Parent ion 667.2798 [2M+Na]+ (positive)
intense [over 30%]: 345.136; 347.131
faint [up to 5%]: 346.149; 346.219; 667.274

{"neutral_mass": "322.1448", "formula": "C17H23ClN2O2", "precursor_ion": "C34H46Cl2N4NaO4+", "rdbe": "7", "instrument": "Bruker timsTOF Pro 2", "collision_energy": "20 eV", "ccs": "247.2"}
